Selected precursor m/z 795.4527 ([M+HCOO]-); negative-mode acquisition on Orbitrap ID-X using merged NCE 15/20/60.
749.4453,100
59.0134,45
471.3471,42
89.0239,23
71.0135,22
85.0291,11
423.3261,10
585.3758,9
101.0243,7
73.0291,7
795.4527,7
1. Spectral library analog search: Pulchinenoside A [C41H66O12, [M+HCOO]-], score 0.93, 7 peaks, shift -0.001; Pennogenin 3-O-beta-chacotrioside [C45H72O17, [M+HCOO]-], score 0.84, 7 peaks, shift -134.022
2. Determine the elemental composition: C41H66O12
3. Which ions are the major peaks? 749.4453 C41H65O12-, 471.3471 C30H47O4-, 89.0239 C3H5O3-, 71.0135 C3H3O2-, 59.0134 C2H3O2-
4. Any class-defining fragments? 59.0134 = acetate or sugar cross-ring ion
5. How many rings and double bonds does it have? 9
6. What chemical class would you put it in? Triterpenoids
7. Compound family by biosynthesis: Terpenoids; Triterpenoids; Oleanane triterpenoids
8. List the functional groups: carboxylic acid; alcohol; glycoside
9. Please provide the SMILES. CC1OC(OC2C(OC3CCC4(C)C(CCC5(C)C4CC=C4C6CC(C)(C)CCC6(C(=O)O)CCC45C)C3(C)CO)OCC(O)C2O)C(O)C(O)C1O
10. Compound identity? alpha-Hederin
11. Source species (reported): Hedera helix, Kalopanax septemlobus, Hedera taurica and 24 more
